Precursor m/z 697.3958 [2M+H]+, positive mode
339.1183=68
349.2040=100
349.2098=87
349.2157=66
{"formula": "C21H24N4O", "precursor_ion": "C42H49N8O2+", "instrument": "Bruker timsTOF Pro 2", "collision_energy": "40 eV", "ccs": "243.7"}
